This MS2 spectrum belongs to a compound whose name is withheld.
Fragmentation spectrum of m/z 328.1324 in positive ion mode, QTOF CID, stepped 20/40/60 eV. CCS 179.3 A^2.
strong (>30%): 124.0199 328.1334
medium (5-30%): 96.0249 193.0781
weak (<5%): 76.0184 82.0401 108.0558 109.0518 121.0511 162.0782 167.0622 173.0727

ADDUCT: [M+H]+
FORMULA: C15H14FN7O
NAME: 1-(3-fluoropyridine-4-carbonyl)-4-{[1,2,4]triazolo[1,5-a]pyrazin-5-yl}piperazine
SMILES: O=C(c1ccncc1F)N1CCN(c2cncc3ncnn23)CC1
